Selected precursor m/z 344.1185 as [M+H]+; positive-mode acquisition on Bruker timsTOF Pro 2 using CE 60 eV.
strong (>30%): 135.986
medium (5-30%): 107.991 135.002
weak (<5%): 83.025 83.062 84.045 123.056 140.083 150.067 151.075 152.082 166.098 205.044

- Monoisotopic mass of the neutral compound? 343.1103
- Precursor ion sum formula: C16H18N5O2S+
- Which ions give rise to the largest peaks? 166.098 C8H12N3O+, 135.986 C6H2NOS+, 135.002 C6H3N2S+, 123.056 C6H7N2O+, 107.991 C5H2NS+
- Assignment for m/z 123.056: C6H7N2O+
- Which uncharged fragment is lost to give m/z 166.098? C8H6N2OS
- Give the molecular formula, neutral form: C16H17N5O2S
- Degrees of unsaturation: 11
- Functional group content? amide; methoxy; aniline nitrogen; nitrile; piperazine; thiophene; pyrimidine
- SMILES: COc1cc(C)nc(N2CCN(C(=O)c3sccc3C#N)CC2)n1
